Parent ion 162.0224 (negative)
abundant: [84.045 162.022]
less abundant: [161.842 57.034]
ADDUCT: [M-H]-
CANDIDATE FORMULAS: C6H2FN5 (+1.6 ppm), C5H9NO3S (-3.9 ppm)
FORMULA: C5H9NO3S
FRAGMENTS: 84.045 C4H6NO-; 57.034 C3H5O-
RDBE: 2
NP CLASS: Amino acids and Peptides; Small peptides
SMILES: N(C(C)=O)C(CS)C(=O)O
NAME: N-Acetyl-D-cysteine
REPORTED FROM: Homo sapiens
INSTRUMENT: Orbitrap ID-X
COLLISION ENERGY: merged NCE 15/20/60
